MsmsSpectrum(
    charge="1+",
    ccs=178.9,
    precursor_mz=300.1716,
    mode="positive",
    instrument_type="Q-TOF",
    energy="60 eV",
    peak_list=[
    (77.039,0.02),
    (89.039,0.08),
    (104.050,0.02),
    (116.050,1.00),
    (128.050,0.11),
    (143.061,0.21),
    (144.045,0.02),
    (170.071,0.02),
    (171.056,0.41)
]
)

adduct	[M+H]+
formula	C17H21N3O2
rdbe	9
groups	amide, benzene ring, imidazole
smiles	CC1(CNC(=O)c2c[nH]c(-c3ccccc3)n2)CCOCC1
name	N-[(4-methyloxan-4-yl)methyl]-2-phenyl-1H-imidazole-4-carboxamide
